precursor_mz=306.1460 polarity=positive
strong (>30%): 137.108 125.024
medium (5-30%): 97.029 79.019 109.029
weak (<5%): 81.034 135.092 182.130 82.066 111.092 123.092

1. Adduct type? [M+H]+
2. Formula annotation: C15H19N3O4
3. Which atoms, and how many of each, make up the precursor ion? C15H20N3O4+
4. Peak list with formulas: 182.130 C9H16N3O+, 137.108 C8H13N2+, 135.092 C8H11N2+, 125.024 C6H5O3+, 109.029 C6H5O2+, 97.029 C5H5O2+, 81.034 C5H5O+, 79.019 C5H3O+
5. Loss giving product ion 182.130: C6H4O3
6. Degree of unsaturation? 8
7. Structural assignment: c1(CNC(=O)C(C)c2c(C)nn(C)c2C)ccc(C(=O)O)o1
8. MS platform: Bruker timsTOF Pro 2
9. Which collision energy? 40 eV
10. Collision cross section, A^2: 163.5
